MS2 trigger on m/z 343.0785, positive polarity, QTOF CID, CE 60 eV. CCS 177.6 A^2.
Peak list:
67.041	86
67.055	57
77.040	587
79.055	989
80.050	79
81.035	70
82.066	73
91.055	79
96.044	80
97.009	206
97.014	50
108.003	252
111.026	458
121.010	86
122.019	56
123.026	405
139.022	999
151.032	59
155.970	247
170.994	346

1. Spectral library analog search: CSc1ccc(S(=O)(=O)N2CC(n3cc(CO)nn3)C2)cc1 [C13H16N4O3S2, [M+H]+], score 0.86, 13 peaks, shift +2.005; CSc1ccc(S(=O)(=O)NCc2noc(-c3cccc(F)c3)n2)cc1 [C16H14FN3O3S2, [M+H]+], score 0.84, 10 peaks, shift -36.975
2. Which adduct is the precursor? [M+H]+
3. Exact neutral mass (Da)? 342.0708
4. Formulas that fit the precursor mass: C10H15FN2O10 (+0.4 ppm), C14H18N2O4S2 (+1.2 ppm), C10H18N2O9S (-6.1 ppm); 110 CHNOPSFCl formulas within 10 ppm
5. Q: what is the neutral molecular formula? C14H18N2O4S2
6. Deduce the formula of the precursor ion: C14H19N2O4S2+
7. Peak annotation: 111.026 C6H7S+; 79.055 C6H7+; 77.040 C6H5+
8. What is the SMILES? CSc1ccc(S(=O)(=O)N2CC3(CC(O)CNC3=O)C2)cc1
